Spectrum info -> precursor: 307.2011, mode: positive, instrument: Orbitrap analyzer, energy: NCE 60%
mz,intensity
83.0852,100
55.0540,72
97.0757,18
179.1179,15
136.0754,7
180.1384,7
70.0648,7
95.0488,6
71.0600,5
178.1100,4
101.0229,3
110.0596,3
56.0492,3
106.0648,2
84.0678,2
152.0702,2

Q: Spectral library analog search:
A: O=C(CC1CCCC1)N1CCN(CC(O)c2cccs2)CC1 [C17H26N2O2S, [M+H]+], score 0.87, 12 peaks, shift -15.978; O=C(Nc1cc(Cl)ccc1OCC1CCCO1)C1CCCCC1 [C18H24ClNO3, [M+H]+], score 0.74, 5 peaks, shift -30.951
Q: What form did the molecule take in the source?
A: [M+H]+
Q: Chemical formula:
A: C17H26N2O3
Q: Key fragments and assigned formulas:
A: 97.0757 C5H9N2+, 83.0852 C6H11+, 55.0540 C4H7+
Q: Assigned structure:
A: O=C(C1CCCCC1)N1CCN(CC(O)c2ccco2)CC1
